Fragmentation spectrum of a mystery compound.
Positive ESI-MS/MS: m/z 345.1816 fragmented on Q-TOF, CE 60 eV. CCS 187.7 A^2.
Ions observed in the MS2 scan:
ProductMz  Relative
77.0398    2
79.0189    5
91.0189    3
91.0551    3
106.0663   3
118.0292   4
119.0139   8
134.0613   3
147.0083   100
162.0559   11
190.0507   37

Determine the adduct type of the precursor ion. [M+H]+
Composition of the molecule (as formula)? C19H24N2O4
Canonical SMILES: O=C1NCCOc2ccc(C(=O)N3CCC4(CCOCC4)CC3)cc21
